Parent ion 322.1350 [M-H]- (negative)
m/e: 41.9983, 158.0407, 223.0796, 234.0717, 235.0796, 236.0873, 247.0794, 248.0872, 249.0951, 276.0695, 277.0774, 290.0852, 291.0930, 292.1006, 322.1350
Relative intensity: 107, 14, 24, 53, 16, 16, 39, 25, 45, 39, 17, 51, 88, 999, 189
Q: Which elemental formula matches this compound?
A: C19H18FN3O
Q: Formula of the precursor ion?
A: C19H17FN3O-
Q: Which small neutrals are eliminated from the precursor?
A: CH5N (methylamine) to 291.0930
Q: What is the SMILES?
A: CNCc1ccc(-c2[nH]c3cc(F)cc4c3c2CCNC4=O)cc1
Q: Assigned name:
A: Rucaparib
Q: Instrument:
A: Orbitrap ID-X, MSn scans merged into one pseudo-MS2
Q: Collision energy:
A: stepped or merged NCE 20/40/45/60
